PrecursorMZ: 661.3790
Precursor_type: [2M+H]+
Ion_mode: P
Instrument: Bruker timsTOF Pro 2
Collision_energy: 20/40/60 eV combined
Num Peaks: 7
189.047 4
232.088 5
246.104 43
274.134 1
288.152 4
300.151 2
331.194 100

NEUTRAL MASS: 330.1856
FORMULA: C18H23FN4O
FRAGMENTS: 246.104 C13H13FN3O+; 232.088 C12H11FN3O+
NAME: 4-[1-(2-fluorophenyl)-1H-pyrazole-3-carbonyl]-1-methyl-2-(propan-2-yl)piperazine
SMILES: CC(C)C1CN(C(=O)c2ccn(-c3ccccc3F)n2)CCN1C
